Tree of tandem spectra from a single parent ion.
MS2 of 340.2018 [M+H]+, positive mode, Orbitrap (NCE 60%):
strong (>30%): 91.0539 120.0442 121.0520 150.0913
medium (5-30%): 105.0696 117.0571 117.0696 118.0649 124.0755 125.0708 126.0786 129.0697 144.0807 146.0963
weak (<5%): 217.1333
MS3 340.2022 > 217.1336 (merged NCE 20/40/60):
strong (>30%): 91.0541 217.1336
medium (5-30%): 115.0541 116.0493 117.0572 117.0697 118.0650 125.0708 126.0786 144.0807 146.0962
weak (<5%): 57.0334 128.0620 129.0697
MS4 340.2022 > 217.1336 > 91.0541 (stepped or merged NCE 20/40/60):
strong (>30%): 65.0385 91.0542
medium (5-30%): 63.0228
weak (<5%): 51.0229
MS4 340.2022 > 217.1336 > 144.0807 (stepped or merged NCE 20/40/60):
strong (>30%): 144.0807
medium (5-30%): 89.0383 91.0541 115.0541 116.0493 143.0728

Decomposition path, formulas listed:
C20H26N3O2+ -(C7H9NO)-> C13H17N2O+ -(C6H10N2O)-> C7H7+
C20H26N3O2+ -(C7H9NO)-> C13H17N2O+ -(C3H7NO)-> C10H10N+
formula: C20H25N3O2
smiles: C(CC)(Cc1ccccc1)=NNC(=O)C(C)Nc1ccccc1OC
